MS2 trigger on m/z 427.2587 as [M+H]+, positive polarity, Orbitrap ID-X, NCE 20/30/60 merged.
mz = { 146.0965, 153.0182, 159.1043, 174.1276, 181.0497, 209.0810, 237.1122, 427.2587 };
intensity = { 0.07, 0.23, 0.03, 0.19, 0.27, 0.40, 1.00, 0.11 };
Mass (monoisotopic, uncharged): 426.2519. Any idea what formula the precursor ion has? C25H35N2O4+. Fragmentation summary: 237.1122 C13H17O4+, 209.0810 C11H13O4+, 174.1276 C12H16N+, 159.1043 C11H13N+, 146.0965 C10H12N+. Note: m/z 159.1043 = C11H13N+. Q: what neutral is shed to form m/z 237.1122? C12H18N2. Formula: C25H34N2O4. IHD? 10. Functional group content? amide, aniline nitrogen, benzene ring. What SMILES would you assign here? CCOc1cc(C(=O)NCCc2ccc3c(c2)CCCN3C)cc(OCC)c1OCC.
